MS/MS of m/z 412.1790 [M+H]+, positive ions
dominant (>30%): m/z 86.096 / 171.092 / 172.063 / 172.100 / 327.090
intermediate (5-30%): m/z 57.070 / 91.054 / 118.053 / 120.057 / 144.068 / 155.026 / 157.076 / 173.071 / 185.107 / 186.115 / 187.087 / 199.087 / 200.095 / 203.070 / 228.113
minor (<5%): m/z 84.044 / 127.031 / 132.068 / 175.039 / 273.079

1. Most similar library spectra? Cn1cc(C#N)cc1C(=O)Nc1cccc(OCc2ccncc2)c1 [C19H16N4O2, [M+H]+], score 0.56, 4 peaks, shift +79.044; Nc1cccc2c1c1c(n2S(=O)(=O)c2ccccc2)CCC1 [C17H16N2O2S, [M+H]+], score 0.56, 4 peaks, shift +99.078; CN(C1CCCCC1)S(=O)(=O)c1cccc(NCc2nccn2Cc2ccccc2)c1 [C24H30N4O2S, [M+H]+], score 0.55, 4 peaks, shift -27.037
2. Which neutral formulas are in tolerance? C23H26ClN3O2 (+0.9 ppm), C15H24F3N5O5 (-3.0 ppm), C19H24F3N5S (+3.1 ppm), C21H30FNO2S2 (+3.7 ppm); 55 CHNOPSFCl formulas within 5 ppm
3. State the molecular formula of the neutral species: C23H26ClN3O2
4. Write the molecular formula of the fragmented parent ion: C23H27ClN3O2+
5. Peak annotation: 327.090 C18H16ClN2O2+; 172.100 C11H12N2+; 171.092 C11H11N2+; 144.068 C9H8N2+; 86.096 C5H12N+
6. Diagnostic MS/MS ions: 57.070 = butyl cation
7. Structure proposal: CC(C)(C)N1CC(c2nc3ccccc3n2CCOc2ccccc2Cl)CC1=O
8. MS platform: Orbitrap ID-X
9. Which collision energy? NCE 60%
